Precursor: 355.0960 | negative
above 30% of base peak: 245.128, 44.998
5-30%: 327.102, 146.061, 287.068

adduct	[M+HCOO]-
formula	C14H18N2O4S
fragments	245.128 C14H17N2O2-, 146.061 C9H8NO-
groups	amide, lactam, sulfonamide, benzene ring
smiles	c1(N2C(=O)CCS2(=O)=O)cccc(C(=O)NCC(C)C)c1
name	3-(1,1-dioxido-3-oxo-2-isothiazolidinyl)-N-isobutylbenzamide
instrument	Orbitrap ID-X
collision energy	NCE 15/20/60 merged
